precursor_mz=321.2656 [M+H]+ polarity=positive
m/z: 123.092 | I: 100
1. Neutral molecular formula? C18H32N4O
2. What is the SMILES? Cc1nn(C)c(C)c1CNCC1(N2CCCCC2)CCOCC1
3. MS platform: Bruker timsTOF Pro 2
4. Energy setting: 60 eV
5. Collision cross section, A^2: 174.8
